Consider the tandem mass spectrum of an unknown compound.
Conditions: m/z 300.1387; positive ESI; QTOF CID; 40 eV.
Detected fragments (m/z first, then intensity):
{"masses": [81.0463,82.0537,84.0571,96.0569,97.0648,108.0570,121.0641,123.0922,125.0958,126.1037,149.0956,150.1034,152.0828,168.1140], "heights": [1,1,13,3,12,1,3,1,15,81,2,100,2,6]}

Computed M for [M+H]+: 300.1387 - 1.0073 = 299.1314
formula_candidates=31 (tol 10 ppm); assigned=C13H21N3O3S; error=+3.5 ppm; rdbe=5
Reading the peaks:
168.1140 C8H14N3O+, loss of C5H8O2S
150.1034 C8H12N3+, loss of C5H10O3S
126.1037 C6H12N3+, loss of C7H10O3S
96.0569 C4H6N3+, loss of C9H16O3S
84.0571 C3H6N3+, loss of C10H16O3S
Likely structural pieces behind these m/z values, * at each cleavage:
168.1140 *CC(=O)Nc1cc(CCC)[nH]n1
126.1037 *Nc1cc(CCC)[nH]n1
96.0569 *Cc1cc(N*)n[nH]1
84.0571 *Nc1cc(*)[nH]n1
Solution: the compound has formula C13H21N3O3S and SMILES CCCc1cc(NC(=O)CS(=O)(=O)C2CCCC2)n[nH]1.
